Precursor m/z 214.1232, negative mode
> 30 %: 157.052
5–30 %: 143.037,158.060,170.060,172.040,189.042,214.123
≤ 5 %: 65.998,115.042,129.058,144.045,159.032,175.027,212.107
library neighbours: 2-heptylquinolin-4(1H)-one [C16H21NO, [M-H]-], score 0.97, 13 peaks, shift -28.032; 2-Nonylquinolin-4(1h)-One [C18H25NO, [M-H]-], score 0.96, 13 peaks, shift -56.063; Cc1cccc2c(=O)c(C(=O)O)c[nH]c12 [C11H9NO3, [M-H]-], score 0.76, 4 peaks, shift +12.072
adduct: [M-H]-
candidate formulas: C14H17NO (-2.5 ppm), C9H17F4N (+3.6 ppm), C7H14FN7 (+4.7 ppm)
formula: C14H17NO
smiles: CCCCCc1cc(=O)c2ccccc2[nH]1
name: 2-Pentyl-1H-quinolin-4-one
instrument: Orbitrap ID-X
collision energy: 60% (normalized)
